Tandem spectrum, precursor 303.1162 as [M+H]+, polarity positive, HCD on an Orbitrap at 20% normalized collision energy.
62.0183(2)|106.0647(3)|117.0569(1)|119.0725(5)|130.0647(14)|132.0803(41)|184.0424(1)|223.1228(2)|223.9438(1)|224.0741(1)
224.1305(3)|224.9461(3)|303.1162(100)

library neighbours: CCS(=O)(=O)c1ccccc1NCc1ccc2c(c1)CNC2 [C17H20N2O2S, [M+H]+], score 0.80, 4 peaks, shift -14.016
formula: C16H18N2O2S
rdbe: 9
smiles: CS(=O)(=O)c1ccccc1N1CCCC1c1cccnc1
